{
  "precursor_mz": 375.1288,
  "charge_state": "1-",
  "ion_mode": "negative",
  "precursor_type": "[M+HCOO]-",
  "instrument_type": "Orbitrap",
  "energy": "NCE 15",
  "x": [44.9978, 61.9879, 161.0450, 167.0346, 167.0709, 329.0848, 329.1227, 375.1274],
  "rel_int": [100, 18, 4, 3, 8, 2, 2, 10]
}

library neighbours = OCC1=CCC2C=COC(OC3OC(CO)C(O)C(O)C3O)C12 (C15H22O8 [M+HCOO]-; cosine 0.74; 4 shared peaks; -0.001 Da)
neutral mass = 330.1315
candidate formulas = C12H28ClN2O2PS (+2.5 ppm), C15H22O8 (-2.6 ppm), C11H24ClFN4O2S (+4.1 ppm); 30 CHNOPSFCl formulas within 5 ppm
formula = C15H22O8
fragments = 167.0709 C9H11O3-; 161.0450 C6H9O5-; 44.9978 CHO2-
class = Organic oxygen compounds > Organooxygen compounds > Carbohydrates and carbohydrate conjugates
smiles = COc1cc(CCO)ccc1OC1OC(CO)C(O)C(O)C1O
name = Homovanillyl alcohol 4-O-glucoside
reported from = Saussurea medusa
